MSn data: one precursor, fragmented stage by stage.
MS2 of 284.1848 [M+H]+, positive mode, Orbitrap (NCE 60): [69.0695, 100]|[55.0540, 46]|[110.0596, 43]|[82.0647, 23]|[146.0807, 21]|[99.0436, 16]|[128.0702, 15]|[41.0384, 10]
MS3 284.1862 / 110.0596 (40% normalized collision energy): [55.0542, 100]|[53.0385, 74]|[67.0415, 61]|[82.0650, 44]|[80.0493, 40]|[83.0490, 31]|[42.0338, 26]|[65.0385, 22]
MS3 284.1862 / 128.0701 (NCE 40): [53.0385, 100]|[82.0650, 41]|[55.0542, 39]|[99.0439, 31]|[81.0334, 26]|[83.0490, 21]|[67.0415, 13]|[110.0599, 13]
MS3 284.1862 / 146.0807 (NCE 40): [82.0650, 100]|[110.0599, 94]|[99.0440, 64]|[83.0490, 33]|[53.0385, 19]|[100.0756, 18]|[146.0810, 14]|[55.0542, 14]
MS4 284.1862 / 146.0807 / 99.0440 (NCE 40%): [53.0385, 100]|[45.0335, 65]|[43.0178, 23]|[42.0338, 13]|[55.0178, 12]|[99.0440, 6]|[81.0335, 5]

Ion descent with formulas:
C15H26NO4+, minus C9H18O3 gives C6H8NO+
C15H26NO4+, minus C9H16O2 gives C6H10NO2+
C15H26NO4+, minus C9H14O gives C6H12NO3+, minus CH5NO gives C5H7O2+
Formula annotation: C15H25NO4. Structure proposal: O=C(CC1CCCCCC1)N1CCC(O)(C(=O)O)CC1. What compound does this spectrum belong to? 1-(2-cycloheptylacetyl)-4-hydroxypiperidine-4-carboxylic acid.
